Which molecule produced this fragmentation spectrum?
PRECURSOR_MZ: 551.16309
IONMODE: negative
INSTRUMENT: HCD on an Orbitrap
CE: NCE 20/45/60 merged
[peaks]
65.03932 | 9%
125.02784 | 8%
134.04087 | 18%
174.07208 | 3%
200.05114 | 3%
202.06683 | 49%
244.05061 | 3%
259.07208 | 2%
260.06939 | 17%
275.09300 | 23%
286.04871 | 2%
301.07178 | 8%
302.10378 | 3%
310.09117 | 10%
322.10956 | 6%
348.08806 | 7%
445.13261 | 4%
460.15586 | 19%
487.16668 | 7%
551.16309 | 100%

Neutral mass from [M-H]-: 551.16309 + 1.0073 = 552.1704 Da.
5 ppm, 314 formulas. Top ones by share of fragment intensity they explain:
C25H25FN8O4S 0.0 ppm, 98%
C18H33N8O6PS2 +0.3 ppm, 98%
C30H22F2N6O3 -3.2 ppm, 100%
The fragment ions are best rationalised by C30H22F2N6O3 (delta -3.2 ppm, RDBE 22).
Fragment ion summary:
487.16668 C29H20FN6O-, loss of CHFO2
445.13261 C27H17N4O3-, loss of C3H4F2N2
275.09300 C16H11N4O-, loss of C14H10F2N2O2
202.06683 C12H9FNO-, loss of C18H12FN5O2
Cleaved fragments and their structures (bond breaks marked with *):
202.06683 *c1ccc(C)n(-c2ccc(F)cc2)c1=O
Conclusion: Merestinib, C30H22F2N6O3, c1[nH]ncc1-c1cc2c(cnn2C)cc1Oc1ccc(NC(=O)c2ccc(C)n(-c3ccc(F)cc3)c2=O)cc1F.
